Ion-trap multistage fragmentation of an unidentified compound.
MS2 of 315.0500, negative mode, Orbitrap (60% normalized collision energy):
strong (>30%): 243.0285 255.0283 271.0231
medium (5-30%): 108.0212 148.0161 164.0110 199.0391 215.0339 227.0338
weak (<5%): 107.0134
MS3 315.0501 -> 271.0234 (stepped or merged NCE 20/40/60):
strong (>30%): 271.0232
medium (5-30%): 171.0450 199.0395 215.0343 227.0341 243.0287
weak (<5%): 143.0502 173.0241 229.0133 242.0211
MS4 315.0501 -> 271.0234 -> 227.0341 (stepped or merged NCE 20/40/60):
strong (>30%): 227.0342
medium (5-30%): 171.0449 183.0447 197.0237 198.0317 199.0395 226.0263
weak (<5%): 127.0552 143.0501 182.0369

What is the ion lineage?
C16H11O7- -(C2H4O)-> C14H7O6- -(CO2)-> C13H7O4-
Q: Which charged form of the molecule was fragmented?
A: [M-H]-
Q: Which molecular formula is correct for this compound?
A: C16H12O7
Q: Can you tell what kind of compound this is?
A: Phenylpropanoids and polyketides > Flavonoids > O-methylated flavonoids
Q: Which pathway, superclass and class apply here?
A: Shikimates and Phenylpropanoids; Flavonoids
Q: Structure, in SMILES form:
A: COc1c(-c2ccc(O)c(O)c2)oc2cc(O)cc(O)c2c1=O
Q: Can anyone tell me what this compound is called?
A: 3-O-Methylquercetin
